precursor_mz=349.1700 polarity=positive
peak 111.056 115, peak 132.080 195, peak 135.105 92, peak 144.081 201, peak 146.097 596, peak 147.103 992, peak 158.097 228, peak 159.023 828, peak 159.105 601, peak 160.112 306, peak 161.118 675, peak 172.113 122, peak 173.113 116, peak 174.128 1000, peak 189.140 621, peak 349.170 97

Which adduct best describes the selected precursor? [M+H]+
Possible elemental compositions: C17H24N4O2S (+2.1 ppm), C10H24F3N6O2P (-6.7 ppm), C16H29Cl2F3 (+8.3 ppm), C17H29FO2S2 (+9.8 ppm); 57 CHNOPSFCl formulas within 10 ppm
Deduce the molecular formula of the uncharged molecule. C17H24N4O2S
Which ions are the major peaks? 189.140 C12H17N2+; 174.128 C12H16N+; 147.103 C10H13N+
SMILES: Cc1cnn(C)c1S(=O)(=O)N1CCCC1c1cccc(N(C)C)c1
Identify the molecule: 3-{1-[(1,4-dimethyl-1H-pyrazol-5-yl)sulfonyl]pyrrolidin-2-yl}-N,N-dimethylaniline
Instrument: Bruker timsTOF Pro 2
Collision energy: 40 eV
Collision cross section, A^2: 173.2
